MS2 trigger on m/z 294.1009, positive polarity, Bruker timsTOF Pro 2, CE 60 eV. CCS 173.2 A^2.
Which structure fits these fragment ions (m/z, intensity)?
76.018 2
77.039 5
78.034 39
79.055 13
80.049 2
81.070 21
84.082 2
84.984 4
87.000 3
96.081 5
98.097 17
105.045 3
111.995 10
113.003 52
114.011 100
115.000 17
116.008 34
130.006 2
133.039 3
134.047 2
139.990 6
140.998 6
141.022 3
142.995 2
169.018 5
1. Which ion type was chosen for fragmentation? [M+H]+
2. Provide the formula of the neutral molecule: C14H16ClN3O2
3. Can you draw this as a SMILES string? O=C1CN(C(=O)c2ccncc2Cl)C2CCCCC2N1
4. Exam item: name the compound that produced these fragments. 4-(3-chloropyridine-4-carbonyl)-decahydroquinoxalin-2-one
